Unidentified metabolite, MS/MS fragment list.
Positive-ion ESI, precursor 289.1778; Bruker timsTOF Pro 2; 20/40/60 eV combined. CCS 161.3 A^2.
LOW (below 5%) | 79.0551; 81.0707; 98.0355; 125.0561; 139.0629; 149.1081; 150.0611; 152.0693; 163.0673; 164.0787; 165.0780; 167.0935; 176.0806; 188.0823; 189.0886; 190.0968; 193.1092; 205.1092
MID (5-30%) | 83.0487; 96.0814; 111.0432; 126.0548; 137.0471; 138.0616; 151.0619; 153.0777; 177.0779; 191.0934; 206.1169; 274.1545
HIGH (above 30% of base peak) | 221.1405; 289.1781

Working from [M+H]+: M = 289.1778 - 1.0073 = 288.1705 Da.
Only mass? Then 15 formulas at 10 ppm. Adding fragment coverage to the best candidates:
C11H21FN6O2 -1.7 ppm, 27%
C14H20N6O +2.3 ppm, 76%
C12H25N4O2P -3.4 ppm, 25%
C14H28N2S2 +3.9 ppm, 66%
The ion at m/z 188.0823 discriminates the candidates: C14H20N6O gives C10H10N3O+, while C14H28N2S2 offers no subformula.
Most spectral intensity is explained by C14H20N6O; it sits at +2.3 ppm with RDBE 8.
So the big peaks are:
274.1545 C13H18N6O+, loss of a methyl radical (CH3)
221.1405 C11H17N4O+, loss of C3H4N2
206.1169 C10H14N4O+, loss of C4H7N2
191.0934 C9H11N4O+, loss of C5H10N2
177.0779 C8H9N4O+, loss of C6H12N2
153.0777 C6H9N4O+, loss of C8H12N2
151.0619 C6H7N4O+, loss of C8H14N2
126.0548 C4H6N4O+, loss of C10H15N2
96.0814 C6H10N+, loss of C8H11N5O
Fragment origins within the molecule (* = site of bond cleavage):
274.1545 *Oc1c(N)ncnc1N1CCC(Cn2cccn2)CC1
221.1405 *CC1CCN(c2ncnc(N)c2OC)CC1
206.1169 *C1CCN(c2ncnc(N)c2OC)CC1
191.0934 *Oc1c(N)ncnc1N1CCC(*)CC1
It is 5-methoxy-6-{4-[(1H-pyrazol-1-yl)methyl]piperidin-1-yl}pyrimidin-4-amine, C14H20N6O; SMILES string C1CC(Cn2cccn2)CCN1c1ncnc(N)c1OC.
